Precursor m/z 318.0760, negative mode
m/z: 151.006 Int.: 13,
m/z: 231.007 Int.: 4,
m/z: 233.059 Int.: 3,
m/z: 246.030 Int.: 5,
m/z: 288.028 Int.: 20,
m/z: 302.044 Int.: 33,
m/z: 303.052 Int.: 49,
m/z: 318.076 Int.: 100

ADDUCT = [M-H]-
NEUTRAL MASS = 319.0836
FORMULA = C14H14ClN5O2
PRECURSOR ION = C14H13ClN5O2-
FRAGMENTS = 303.052 C13H10ClN5O2-, 302.044 C13H9ClN5O2-, 288.028 C12H7ClN5O2-
SMILES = Cn1c(=O)c2c(nc(Nc3cccc(Cl)c3)n2C)n(C)c1=O
INSTRUMENT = Orbitrap ID-X
COLLISION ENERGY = stepped or merged NCE 20/45/60
